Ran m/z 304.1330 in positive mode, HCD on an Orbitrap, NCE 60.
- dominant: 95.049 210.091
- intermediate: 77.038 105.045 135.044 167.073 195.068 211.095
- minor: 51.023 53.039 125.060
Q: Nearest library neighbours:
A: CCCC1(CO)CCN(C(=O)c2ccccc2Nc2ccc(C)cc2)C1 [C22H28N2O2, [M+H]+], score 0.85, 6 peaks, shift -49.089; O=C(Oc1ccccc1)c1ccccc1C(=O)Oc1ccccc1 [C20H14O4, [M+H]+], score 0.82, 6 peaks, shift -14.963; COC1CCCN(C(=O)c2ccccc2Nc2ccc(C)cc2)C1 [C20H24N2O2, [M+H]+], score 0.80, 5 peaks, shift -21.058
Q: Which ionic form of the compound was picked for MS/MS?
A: [M+H]+
Q: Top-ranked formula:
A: C20H17NO2
Q: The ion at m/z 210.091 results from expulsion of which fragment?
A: C6H6O
Q: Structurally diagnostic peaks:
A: 77.038 = phenyl
Q: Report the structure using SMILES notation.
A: COc1ccc(C(=Nc2ccccc2)Oc2ccccc2)cc1
